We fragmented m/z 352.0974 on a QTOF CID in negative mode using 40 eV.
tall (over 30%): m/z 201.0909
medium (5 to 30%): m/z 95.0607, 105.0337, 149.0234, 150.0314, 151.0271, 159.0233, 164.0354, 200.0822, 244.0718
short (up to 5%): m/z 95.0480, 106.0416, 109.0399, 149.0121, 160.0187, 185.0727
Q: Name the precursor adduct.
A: [M-H]-
Q: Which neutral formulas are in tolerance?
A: C15H19N3O5S (+0.4 ppm), C10H22F2NO8P (-1.2 ppm), C10H19F4N3O4S (+4.1 ppm), C14H22F2NO3PS (+5.9 ppm); 94 CHNOPSFCl formulas within 10 ppm
Q: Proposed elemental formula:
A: C15H19N3O5S
Q: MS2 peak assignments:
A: 164.0354 C8H6NO3-; 160.0187 C4H6N3O2S-; 159.0233 C5H7N2O2S-; 151.0271 C7H5NO3-; 149.0234 C8H5O3-; 105.0337 C7H5O-; 95.0607 C5H7N2-
Q: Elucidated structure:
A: CCCOc1ccc(C(=O)O)cc1NS(=O)(=O)c1c(C)cnn1C
Q: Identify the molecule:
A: 3-(1,4-dimethyl-1H-pyrazole-5-sulfonamido)-4-propoxybenzoic acid
